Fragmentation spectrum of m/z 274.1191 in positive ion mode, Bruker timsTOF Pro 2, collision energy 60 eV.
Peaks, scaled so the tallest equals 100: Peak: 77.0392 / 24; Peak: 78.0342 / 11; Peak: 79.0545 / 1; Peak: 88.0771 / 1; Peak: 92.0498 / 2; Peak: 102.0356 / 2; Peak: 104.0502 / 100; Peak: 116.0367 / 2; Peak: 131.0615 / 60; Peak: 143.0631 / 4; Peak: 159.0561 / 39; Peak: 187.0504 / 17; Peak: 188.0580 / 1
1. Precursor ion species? [M+H]+
2. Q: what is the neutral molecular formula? C14H15N3O3
3. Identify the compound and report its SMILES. Cc1ccc2c(O)c(C(=O)N3CCOCC3)cnc2n1
